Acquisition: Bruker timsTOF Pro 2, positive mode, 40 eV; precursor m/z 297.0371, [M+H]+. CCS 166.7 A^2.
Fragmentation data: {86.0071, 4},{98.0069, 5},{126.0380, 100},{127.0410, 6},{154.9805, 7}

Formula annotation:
C12H12N2O3S2
Structure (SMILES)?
CC(C)(NC(=O)c1ccc(C(=O)O)s1)c1nccs1
